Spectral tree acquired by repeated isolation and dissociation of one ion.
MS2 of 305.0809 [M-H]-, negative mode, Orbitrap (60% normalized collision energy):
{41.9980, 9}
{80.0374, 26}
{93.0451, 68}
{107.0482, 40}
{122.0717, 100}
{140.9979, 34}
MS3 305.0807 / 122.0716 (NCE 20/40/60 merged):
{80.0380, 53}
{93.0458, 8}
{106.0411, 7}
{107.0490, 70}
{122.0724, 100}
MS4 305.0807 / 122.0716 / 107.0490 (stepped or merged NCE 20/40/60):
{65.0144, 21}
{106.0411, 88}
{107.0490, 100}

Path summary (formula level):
C14H14ClN4O2-, minus C8H6ClNO2 gives C6H8N3-, minus CH3 gives C5H5N3-
Best-fit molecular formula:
C14H15ClN4O2
Putative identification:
N-(5-CHLORO-2-METHOXYPHENYL)-1H,4H,5H,6H,7H-IMIDAZO[4,5-C]PYRIDINE-5-CARBOXAMIDE
What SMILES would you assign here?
c1cc(OC)c(NC(=O)N2CCc3nc[nH]c3C2)cc1Cl
